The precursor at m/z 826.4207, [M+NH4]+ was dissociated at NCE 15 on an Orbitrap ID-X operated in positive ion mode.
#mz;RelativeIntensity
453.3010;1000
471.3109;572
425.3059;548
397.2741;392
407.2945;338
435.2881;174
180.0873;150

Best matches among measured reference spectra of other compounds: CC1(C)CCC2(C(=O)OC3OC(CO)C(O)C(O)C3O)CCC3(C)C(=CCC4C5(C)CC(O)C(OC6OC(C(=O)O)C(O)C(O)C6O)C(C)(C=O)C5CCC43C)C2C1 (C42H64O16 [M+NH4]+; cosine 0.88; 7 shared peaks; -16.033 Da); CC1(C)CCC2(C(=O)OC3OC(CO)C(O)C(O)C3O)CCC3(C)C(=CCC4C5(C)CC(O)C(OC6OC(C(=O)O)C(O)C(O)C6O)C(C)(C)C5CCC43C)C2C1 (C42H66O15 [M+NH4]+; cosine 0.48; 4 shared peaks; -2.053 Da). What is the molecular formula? C41H60O16. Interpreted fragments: 471.3109 C29H43O5+; 453.3010 C29H41O4+; 435.2881 C29H39O3+; 425.3059 C28H41O3+; 407.2945 C28H39O2+; 397.2741 C26H37O3+. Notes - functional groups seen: carboxylic acid, ester, aldehyde, alcohol, glycoside. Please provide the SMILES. C=C1CCC2(C(=O)OC3OC(CO)C(O)C(O)C3O)CCC3(C)C(=CCC4C5(C)CC(O)C(OC6OC(C(=O)O)C(O)C(O)C6O)C(C)(C=O)C5CCC43C)C2C1.
